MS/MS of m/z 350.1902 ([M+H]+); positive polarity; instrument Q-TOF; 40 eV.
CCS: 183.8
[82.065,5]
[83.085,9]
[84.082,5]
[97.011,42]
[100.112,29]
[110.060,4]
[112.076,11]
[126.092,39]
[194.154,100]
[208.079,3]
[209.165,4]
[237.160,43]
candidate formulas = C16H21F2N7 (+0.8 ppm), C12H26F3N3O5 (+1.3 ppm), C18H27N3O2S (+1.5 ppm), C16H29FNO4P (+3.2 ppm), C15H25F6NO (-3.2 ppm); 38 CHNOPSFCl formulas within 10 ppm
formula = C18H27N3O2S
smiles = CC1CCN(C(=O)C2CCN(C(=O)NCc3ccsc3)CC2)CC1
name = 4-(4-methylpiperidine-1-carbonyl)-N-[(thiophen-3-yl)methyl]piperidine-1-carboxamide
